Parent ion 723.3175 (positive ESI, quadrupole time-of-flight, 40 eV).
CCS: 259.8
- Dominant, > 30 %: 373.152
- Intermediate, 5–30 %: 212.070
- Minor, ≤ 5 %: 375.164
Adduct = [2M+Na]+
Neutral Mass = 350.1630
Formula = C21H22N2O3
Fragments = 373.152 C21H22N2NaO3+, 212.070 C13H10NO2+
Smiles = Cc1ccccc1CN(CC(=O)O)C(=O)Cc1c[nH]c2cccc(C)c12
